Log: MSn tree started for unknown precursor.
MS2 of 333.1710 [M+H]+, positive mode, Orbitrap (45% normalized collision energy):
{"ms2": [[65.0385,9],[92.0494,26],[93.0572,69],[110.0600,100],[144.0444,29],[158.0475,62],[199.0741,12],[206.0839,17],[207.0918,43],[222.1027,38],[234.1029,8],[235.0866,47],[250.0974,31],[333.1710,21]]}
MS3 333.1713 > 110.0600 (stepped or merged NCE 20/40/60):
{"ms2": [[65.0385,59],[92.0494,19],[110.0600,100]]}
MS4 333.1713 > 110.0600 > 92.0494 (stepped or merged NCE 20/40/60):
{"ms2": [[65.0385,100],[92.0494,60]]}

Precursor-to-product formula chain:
C20H21N4O+ -(C14H13N3)-> C6H8NO+ -(H2O)-> C6H6N+
{"formula": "C20H20N4O", "smiles": "CCCCc1nnc(-c2cc3ccccc3n2Cc2ccccn2)o1"}
